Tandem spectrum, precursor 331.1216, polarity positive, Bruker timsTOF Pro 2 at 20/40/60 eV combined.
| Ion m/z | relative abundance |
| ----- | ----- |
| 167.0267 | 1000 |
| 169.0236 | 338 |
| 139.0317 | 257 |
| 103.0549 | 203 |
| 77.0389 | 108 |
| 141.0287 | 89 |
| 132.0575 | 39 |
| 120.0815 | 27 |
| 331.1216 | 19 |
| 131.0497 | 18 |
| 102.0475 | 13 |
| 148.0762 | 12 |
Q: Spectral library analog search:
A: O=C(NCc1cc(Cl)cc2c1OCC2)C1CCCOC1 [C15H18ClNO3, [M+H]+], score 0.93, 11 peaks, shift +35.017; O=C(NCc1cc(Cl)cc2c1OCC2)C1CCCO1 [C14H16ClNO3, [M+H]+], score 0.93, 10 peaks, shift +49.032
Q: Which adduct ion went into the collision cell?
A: [M+H]+
Q: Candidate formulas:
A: C18H19ClN2O2 (+2.5 ppm), C13H19ClF4N2O (+6.4 ppm), C9H12F2N10O2 (+9.2 ppm); 69 CHNOPSFCl formulas within 10 ppm
Q: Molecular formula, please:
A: C18H19ClN2O2
Q: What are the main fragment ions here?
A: 167.0267 C9H8ClO+, 139.0317 C8H8Cl+, 103.0549 C8H7+, 77.0389 C6H5+
Q: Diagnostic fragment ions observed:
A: 77.0389 = phenyl
Q: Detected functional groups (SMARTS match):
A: amide, secondary amine, benzene ring, aryl chloride
Q: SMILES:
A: CNC(=O)c1ccc(CNCc2cc(Cl)cc3c2OCC3)cc1
Q: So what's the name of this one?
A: 4-({[(5-chloro-2,3-dihydro-1-benzofuran-7-yl)methyl]amino}methyl)-N-methylbenzamide
